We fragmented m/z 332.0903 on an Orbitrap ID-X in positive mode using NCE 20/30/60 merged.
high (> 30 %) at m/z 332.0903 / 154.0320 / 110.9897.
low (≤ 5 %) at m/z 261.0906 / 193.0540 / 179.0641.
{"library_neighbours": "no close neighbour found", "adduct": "[M+H]+", "candidate_formulas": "C10H15Cl2N9 (+0.8 ppm), C15H14ClN5O2 (-1.7 ppm), C7H16Cl2FN9O (-2.6 ppm), C18H12F3NO2 (+3.1 ppm), C11H15FN5O4P (-4.7 ppm); 39 CHNOPSFCl formulas within 5 ppm", "formula": "C15H14ClN5O2", "groups": "aniline nitrogen, benzene ring, imidazole, pyrimidine, aryl chloride", "smiles": "Cc1c(Cl)cccc1N1CCn2c1nc1c2c(=O)[nH]c(=O)n1C"}
